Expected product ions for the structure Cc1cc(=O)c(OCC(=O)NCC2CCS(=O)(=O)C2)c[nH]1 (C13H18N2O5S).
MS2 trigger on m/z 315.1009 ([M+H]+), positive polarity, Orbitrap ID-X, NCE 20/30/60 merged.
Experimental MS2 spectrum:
(96.0440, 94) (132.0677, 71) (133.0755, 999) (134.0595, 44) (184.0538, 43) (221.0473, 113) (284.0584, 68) (315.0985, 269)
